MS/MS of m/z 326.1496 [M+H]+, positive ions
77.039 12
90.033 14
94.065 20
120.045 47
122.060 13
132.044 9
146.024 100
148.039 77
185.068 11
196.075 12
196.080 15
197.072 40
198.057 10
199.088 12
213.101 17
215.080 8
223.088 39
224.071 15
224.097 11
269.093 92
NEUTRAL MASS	325.1426
FORMULA	C18H19N3O3
FRAGMENTS	269.093 C15H13N2O3+; 148.039 C8H6NO2+; 146.024 C8H4NO2+
RDBE	11
SMILES	O=C(NC1CC1)c1ccccc1NC(=O)c1noc2c1CCCC2
INSTRUMENT	Bruker timsTOF Pro 2
COLLISION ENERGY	40 eV
CCS	194.4
